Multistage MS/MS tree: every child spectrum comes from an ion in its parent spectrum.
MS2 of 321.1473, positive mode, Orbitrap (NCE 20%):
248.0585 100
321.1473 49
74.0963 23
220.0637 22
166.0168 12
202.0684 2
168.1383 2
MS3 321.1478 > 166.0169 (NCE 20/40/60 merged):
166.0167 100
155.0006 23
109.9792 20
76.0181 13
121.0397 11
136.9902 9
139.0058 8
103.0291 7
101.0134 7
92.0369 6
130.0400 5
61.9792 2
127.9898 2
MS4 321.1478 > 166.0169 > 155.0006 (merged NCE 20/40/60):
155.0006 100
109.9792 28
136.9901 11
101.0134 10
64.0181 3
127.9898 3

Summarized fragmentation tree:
C16H22ClN4O+ -(C9H17NO)-> C7H5ClN3+
{"adduct": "[M+H]+", "formula": "C16H21ClN4O", "smiles": "CC(C)N(C)C(=O)C1CCN(c2ncc(C#N)cc2Cl)CC1"}
